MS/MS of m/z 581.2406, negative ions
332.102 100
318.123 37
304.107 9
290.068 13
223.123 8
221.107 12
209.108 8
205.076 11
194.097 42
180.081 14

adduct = [M-H]-
formula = C33H34N4O6
smiles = COC1C2(O)C(=O)N3C=CC(C)(C)c4[nH]c5ccccc5c4C=C3C(=O)N2C23C(CO)C(C)(C)N2c2ccccc2C13O
name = Okaramine D
instrument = Orbitrap ID-X
collision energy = 60% (normalized)
